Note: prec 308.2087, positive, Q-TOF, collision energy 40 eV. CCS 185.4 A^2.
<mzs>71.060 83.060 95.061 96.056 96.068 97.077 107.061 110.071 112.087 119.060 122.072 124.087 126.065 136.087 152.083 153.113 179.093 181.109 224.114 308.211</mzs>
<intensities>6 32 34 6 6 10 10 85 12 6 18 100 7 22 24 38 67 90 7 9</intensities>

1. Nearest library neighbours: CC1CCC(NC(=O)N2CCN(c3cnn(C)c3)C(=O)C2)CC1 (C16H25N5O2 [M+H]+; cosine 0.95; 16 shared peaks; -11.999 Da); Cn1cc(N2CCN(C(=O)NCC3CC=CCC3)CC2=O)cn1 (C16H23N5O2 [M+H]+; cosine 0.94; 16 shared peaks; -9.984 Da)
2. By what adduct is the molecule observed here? [M+H]+
3. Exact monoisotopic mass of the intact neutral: 307.2008
4. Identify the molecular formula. C15H25N5O2
5. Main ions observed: 181.109 C8H13N4O+, 124.087 C6H10N3+, 110.071 C5H8N3+
6. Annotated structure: C1CN(c2cnn(C)c2)C(=O)CN1C(=O)NC(C)C(C)(C)C
